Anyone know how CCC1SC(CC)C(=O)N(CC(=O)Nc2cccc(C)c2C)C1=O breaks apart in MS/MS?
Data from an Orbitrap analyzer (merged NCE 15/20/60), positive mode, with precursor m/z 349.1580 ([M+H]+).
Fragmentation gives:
big peaks [above 30% of base peak]: 144.084 [C7H14NS+]	172.079 [C8H14NOS+]	200.074 [C9H14NO2S+]	228.069 [C10H14NO3S+]
mid-size peaks [5-30%]: 58.065 [C3H8N+]	70.065 [C4H8N+]	71.073 [C4H9N+]	81.069	87.026 [C4H7S+]	110.096 [C7H12N+]	115.057 [C6H11S+]	122.096 [C8H12N+]	127.057 [C7H11S+]
small peaks [below 5%]: 73.010 [C3H5S+]	218.085	349.157 [C18H25N2O3S+]
